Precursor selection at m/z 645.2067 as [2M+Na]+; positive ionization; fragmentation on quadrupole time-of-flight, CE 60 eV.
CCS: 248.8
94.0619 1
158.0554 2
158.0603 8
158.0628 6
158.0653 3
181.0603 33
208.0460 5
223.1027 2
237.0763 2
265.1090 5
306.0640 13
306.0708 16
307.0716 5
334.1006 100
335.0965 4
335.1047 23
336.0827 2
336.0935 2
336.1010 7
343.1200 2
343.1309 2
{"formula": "C17H17N3OS", "fragments": "158.0603 C10H8NO+", "smiles": "O=C(NCc1cn2ccsc2n1)C1(c2ccccc2)CCC1", "name": "N-({imidazo[2,1-b][1,3]thiazol-6-yl}methyl)-1-phenylcyclobutane-1-carboxamide"}
